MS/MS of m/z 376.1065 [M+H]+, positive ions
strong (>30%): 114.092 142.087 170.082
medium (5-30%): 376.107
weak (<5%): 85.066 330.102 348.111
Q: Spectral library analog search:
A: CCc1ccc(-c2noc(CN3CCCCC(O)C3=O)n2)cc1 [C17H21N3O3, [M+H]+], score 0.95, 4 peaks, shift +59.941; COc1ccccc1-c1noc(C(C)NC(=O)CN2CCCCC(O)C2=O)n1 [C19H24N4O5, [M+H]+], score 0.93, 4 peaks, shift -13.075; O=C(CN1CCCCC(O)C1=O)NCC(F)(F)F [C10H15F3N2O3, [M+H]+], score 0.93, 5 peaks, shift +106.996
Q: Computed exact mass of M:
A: 375.0986
Q: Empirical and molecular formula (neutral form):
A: C18H18ClN3O4
Q: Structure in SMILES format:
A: Cc1cc(Cl)cc2cc(-c3noc(CN4CCCCC(O)C4=O)n3)oc12
Q: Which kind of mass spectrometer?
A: Bruker timsTOF Pro 2
Q: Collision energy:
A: 20 eV
Q: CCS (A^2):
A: 196.8
